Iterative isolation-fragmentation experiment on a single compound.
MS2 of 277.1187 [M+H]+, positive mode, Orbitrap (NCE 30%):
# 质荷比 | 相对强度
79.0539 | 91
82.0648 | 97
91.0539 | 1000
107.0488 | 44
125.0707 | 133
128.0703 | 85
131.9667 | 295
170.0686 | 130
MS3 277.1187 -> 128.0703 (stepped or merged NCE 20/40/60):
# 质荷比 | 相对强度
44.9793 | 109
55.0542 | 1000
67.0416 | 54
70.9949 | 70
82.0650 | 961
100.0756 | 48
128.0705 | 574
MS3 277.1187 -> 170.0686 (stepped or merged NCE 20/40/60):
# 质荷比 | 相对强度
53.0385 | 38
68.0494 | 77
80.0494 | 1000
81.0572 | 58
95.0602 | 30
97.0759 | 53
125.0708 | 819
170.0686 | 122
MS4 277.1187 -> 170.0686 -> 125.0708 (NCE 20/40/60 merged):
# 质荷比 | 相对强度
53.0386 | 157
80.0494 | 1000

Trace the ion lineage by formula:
C14H17N2O4+ -(C8H7NO2)-> C6H10NO2+
C14H17N2O4+ -(C7H7O)-> C7H10N2O3+ -(CHO2)-> C6H9N2O+
Formula	C14H16N2O4
Smiles	O=C(O)C1CCC2CN1C(=O)N2OCc1ccccc1
